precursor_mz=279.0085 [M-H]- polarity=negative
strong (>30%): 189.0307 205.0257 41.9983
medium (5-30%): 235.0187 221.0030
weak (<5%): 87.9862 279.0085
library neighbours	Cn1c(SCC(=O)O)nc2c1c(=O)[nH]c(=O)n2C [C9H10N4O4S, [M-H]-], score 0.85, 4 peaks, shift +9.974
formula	C11H8N2O5S
fragments	235.0187 C10H7N2O3S-; 221.0030 C9H5N2O3S-; 189.0307 C9H5N2O3-
neutral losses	CO2 (carbon dioxide) to 235.0187
smiles	O=C(O)CSc1nnc(-c2ccc3c(c2)OCO3)o1
instrument	Orbitrap ID-X
collision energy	NCE 15%
